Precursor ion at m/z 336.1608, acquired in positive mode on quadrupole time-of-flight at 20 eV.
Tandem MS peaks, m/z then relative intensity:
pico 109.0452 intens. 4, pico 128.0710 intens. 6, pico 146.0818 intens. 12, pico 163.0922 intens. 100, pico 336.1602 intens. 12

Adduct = [M+H]+
Neutral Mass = 335.1533
Precursor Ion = C18H23FNO4+
Fragments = 163.0922 C11H12F+; 146.0818 C6H12NO3+; 128.0710 C6H10NO2+
Diagnostic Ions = 109.0452 = fluorobenzyl
Formula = C18H22FNO4
Rdbe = 8
Groups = carboxylic acid, amide, benzene ring, morpholine, aryl fluoride
Name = 2-{4-[1-(3-fluorophenyl)cyclopentanecarbonyl]morpholin-2-yl}acetic acid
Smiles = O=C(O)CC1CN(C(=O)C2(c3cccc(F)c3)CCCC2)CCO1
